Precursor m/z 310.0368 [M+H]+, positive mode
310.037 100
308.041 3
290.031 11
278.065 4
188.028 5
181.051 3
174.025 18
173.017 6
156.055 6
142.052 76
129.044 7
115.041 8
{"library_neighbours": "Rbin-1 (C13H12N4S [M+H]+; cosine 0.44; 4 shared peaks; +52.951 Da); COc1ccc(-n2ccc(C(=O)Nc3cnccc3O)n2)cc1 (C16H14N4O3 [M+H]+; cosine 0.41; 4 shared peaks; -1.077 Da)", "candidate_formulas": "C7H14Cl2FN3O5 (+0.2 ppm), C12H6F3N5S (-0.3 ppm), C10H9F2NO8 (-0.3 ppm), C8H12ClN5O4S (-1.1 ppm), C8H15Cl2F2N3OS (+4.6 ppm); 39 CHNOPSFCl formulas within 5 ppm", "formula": "C12H6F3N5S", "smiles": "FC(F)(F)c1nnc2sc(-c3c[nH]c4ccccc34)nn12", "instrument": "Orbitrap ID-X", "collision_energy": "NCE 20/30/45/60 merged"}
